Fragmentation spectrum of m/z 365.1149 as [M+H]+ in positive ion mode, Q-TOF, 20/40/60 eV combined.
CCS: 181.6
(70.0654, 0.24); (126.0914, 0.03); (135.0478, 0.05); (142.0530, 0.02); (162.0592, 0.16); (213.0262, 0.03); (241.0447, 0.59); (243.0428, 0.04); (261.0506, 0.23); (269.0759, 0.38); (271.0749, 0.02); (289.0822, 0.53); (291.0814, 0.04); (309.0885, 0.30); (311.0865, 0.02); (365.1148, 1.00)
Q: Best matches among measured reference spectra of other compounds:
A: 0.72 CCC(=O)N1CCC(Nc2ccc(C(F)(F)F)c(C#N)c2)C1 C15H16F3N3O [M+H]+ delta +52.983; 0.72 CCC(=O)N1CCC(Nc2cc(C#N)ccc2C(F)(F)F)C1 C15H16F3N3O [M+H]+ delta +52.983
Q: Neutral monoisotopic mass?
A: 364.1068
Q: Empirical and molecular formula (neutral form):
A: C15H19F3N2O3S
Q: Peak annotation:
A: 309.0885 C12H16F3N2O2S+; 289.0822 C12H15F2N2O2S+; 269.0759 C12H14FN2O2S+; 261.0506 C10H11F2N2O2S+; 70.0654 C4H8N+
Q: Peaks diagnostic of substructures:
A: 70.0654 = pyrrolinium (proline/pyrrolidine immonium)
Q: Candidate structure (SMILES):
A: CCC(=O)N1CCC(Nc2ccc(S(C)(=O)=O)cc2C(F)(F)F)C1
Q: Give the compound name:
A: 1-(3-{[4-methanesulfonyl-2-(trifluoromethyl)phenyl]amino}pyrrolidin-1-yl)propan-1-one
